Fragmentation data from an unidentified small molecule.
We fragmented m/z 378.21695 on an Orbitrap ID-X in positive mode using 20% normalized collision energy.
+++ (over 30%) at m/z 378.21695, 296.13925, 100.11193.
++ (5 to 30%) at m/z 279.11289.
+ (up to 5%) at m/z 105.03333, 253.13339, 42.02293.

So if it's [M+H]+, the molecule itself is 378.21695 - 1.0073 = 377.2097 Da.
Neutral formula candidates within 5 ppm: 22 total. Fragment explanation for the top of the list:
C13H25F2N9O2 -0.7 ppm, 99%
C23H27N3O2 -1.7 ppm, 99%
C14H29FN7O2P -2.0 ppm, 99%
Tie-break: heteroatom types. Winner C23H27N3O2 (-1.7 ppm, RDBE 12); runner-up C13H25F2N9O2 needs more element kinds.
Fragment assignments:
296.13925 C17H18N3O2+, loss of C6H10
279.11289 C17H15N2O2+, loss of C6H13N
253.13339 C16H17N2O+, loss of C7H11NO
105.03333 C7H5O+, loss of C16H23N3O; benzoyl
100.11193 C6H14N+, loss of C17H14N2O2
Fragment-to-structure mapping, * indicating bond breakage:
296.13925 *NC(=O)Nc1ccc2c(c1)CN(C(=O)c1ccccc1)CC2
279.11289 *C(=O)Nc1ccc2c(c1)CN(C(=O)c1ccccc1)CC2
253.13339 *Nc1ccc2c(c1)CN(C(=O)c1ccccc1)CC2
105.03333 *C(=O)c1ccccc1
Final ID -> O=C(Nc1ccc2c(c1)CN(C(=O)c1ccccc1)CC2)NC1CCCCC1 | C23H27N3O2
